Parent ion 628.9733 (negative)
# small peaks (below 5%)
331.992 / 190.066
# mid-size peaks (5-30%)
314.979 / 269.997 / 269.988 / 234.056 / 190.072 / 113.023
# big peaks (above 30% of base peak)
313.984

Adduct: [2M-H]-
Neutral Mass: 314.9906
Formula: C12H11BrFNO3
Fragments: 313.984 C12H10BrFNO3-, 113.023 C5H5O3-
Rdbe: 7
Smiles: O=C(O)C1CC1C(=O)NCc1ccc(Br)c(F)c1
Name: 2-{[(4-bromo-3-fluorophenyl)methyl]carbamoyl}cyclopropane-1-carboxylic acid
Instrument: Bruker timsTOF Pro 2
Collision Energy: 40 eV
Ccs: 240.1
